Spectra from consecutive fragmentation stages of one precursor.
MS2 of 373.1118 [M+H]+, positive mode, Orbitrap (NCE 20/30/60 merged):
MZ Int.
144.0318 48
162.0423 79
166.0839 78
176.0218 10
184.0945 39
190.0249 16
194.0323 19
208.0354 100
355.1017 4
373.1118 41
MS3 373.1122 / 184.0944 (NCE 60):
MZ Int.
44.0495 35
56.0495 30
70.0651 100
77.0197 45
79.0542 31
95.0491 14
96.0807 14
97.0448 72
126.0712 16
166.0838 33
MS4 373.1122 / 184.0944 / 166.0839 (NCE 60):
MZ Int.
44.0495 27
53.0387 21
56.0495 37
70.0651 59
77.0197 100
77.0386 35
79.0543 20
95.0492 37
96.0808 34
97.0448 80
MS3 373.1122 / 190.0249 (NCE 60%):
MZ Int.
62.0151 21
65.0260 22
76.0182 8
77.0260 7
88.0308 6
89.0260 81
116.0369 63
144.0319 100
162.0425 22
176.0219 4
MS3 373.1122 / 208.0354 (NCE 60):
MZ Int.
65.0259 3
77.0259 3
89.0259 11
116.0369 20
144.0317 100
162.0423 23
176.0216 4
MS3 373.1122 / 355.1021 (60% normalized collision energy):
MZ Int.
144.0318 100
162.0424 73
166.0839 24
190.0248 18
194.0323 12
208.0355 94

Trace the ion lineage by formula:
C15H16F3N4O4+, minus C8H3N3O3 gives C7H13F3NO+, minus H2O gives C7H11F3N+
C15H16F3N4O4+, minus C7H12F3NO gives C8H4N3O3+
C15H16F3N4O4+, minus H2O gives C15H14F3N4O3+
formula	C15H15F3N4O4
smiles	O=C(c1n[nH]c2ccc([N+](=O)[O-])cc12)N1CCC(C(F)(F)F)C(CO)C1
